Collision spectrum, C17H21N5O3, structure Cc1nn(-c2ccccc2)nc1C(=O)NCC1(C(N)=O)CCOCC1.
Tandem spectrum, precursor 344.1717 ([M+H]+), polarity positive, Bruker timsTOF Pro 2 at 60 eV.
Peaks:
> 77.039 <20>
> 89.039 <4>
> 90.034 <6>
> 91.055 <6>
> 97.065 <4>
> 103.054 <10>
> 106.066 <13>
> 107.049 <5>
> 115.053 <2>
> 117.045 <41>
> 130.065 <4>
> 186.067 <100>
CCS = 186.3
